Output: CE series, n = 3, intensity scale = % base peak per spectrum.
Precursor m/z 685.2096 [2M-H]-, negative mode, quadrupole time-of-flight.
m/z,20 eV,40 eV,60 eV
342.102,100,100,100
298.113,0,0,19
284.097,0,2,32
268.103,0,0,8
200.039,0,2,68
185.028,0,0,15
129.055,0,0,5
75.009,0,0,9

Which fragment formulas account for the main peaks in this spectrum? 342.102 C15H20NO6S-; 298.113 C14H20NO4S-; 284.097 C13H18NO4S-; 200.039 C8H10NO3S-; 185.028 C8H9O3S-
What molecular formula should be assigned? C15H21NO6S
Assigned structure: COCc1cccc(S(=O)(=O)N2CCC(OCC(=O)O)CC2)c1
